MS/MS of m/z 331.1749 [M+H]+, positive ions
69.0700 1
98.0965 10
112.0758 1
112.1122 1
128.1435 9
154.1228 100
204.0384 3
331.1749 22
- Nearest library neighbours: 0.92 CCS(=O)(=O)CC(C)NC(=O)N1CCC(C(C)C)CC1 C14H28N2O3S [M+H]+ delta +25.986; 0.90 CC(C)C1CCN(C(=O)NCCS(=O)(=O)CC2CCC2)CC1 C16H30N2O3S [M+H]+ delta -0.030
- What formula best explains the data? C15H21F3N4O
- Which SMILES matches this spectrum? O=C(NCc1nccc(C(F)(F)F)n1)N1CCC(C)C(C)(C)C1
- Which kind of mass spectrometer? Orbitrap ID-X
- Which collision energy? NCE 20%
